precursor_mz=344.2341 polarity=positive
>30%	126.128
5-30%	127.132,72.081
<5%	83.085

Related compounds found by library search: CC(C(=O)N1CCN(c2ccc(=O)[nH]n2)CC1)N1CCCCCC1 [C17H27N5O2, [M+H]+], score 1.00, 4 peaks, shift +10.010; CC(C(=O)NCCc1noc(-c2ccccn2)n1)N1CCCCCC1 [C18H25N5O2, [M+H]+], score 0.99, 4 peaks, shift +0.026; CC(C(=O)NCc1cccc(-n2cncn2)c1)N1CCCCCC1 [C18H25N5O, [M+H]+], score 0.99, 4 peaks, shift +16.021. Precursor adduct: [M+H]+. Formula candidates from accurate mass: C20H29N3O2 (+2.5 ppm), C10H30FN9OS (-2.9 ppm), C17H33ClF3N (+4.3 ppm), C15H30ClN7 (+5.0 ppm), C13H26FN9O (+7.0 ppm); 20 CHNOPSFCl formulas within 10 ppm. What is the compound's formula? C20H29N3O2. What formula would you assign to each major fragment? 126.128 C8H16N+; 72.081 C4H10N+. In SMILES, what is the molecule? CC(=O)Nc1cccc2c1CCN(C(=O)C(C)N1CCCCCC1)C2. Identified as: N-{2-[2-(azepan-1-yl)propanoyl]-1,2,3,4-tetrahydroisoquinolin-5-yl}acetamide. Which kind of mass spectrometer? Bruker timsTOF Pro 2. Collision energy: 60 eV. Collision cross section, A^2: 180.5.
